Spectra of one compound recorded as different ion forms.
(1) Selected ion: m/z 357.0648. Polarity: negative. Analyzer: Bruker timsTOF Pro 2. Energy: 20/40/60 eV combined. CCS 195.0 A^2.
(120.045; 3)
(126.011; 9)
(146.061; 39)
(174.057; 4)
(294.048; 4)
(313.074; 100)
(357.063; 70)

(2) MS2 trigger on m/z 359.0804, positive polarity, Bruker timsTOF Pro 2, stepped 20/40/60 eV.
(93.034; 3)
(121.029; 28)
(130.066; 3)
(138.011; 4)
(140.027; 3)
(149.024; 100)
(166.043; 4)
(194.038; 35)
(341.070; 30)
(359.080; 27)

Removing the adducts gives 358.0721 from 357.0648 as [M-H]-; 358.0731 from 359.0804 as [M+H]+.
Which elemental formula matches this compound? C18H15ClN2O4
Which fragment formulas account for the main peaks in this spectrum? from the [M+H]+ precursor, 341.070 C18H14ClN2O3+; 194.038 C10H9ClNO+; 166.043 C9H9ClN+; 149.024 C8H5O3+; 121.029 C7H5O2+
What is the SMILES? O=C(O)c1cccc(C(=O)NC2CCN(c3cccc(Cl)c3)C2=O)c1
Record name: 3-{[1-(3-chlorophenyl)-2-oxopyrrolidin-3-yl]carbamoyl}benzoic acid
